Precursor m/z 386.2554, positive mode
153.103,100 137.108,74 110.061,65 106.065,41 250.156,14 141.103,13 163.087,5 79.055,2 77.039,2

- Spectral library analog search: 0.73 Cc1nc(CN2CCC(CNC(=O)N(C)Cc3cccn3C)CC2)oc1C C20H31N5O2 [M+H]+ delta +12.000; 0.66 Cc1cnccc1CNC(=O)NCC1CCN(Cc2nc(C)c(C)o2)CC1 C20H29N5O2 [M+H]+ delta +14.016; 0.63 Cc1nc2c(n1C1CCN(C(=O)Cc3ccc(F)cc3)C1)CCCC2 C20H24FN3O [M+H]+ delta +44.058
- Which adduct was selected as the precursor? [M+H]+
- Predicted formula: C21H31N5O2
- What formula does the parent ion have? C21H32N5O2+
- Structure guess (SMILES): Cc1ccc(CN(C)C(=O)NCC2CCN(Cc3nc(C)c(C)o3)CC2)nc1
- Instrument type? Bruker timsTOF Pro 2
- CE: 40 eV
- Collision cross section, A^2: 198.5
